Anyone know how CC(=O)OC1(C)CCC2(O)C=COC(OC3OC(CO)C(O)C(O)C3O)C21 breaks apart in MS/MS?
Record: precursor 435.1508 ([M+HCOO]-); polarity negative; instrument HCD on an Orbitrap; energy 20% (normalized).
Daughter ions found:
"M/Z","int","annotation"
"44.9977","100","CHO2-"
"59.0133","13","C2H3O2-"
"179.0552","10","C6H11O6-"
"435.1506","6",""
"389.1444","5","C17H25O10-"
"149.0601","3","C9H9O2-"
"89.0238","3","C3H5O3-"
"123.0448","2","C7H7O2-"
"167.0709","2","C9H11O3-"
"119.0344","2","C4H7O4-"
"161.0448","2","C6H9O5-"
"329.1235","2","C15H21O8-"
